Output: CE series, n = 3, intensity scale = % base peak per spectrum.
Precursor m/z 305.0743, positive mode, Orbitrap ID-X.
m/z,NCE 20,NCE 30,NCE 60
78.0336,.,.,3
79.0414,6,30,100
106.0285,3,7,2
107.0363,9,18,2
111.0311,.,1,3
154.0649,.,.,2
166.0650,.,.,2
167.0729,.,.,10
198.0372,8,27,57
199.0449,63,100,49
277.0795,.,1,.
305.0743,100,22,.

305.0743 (C18H13N2OS+) is most intense at low collision energy but is overtaken by 79.0414 (C5H5N+) at high collision energy.
Q: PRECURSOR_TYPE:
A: [M+H]+
Q: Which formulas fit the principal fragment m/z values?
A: 199.0449 C12H9NS+; 198.0372 C12H8NS+; 167.0729 C12H9N+; 107.0363 C6H5NO+; 79.0414 C5H5N+
Q: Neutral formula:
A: C18H12N2OS
Q: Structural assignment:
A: O=C(c1ccncc1)N1c2ccccc2Sc2ccccc21
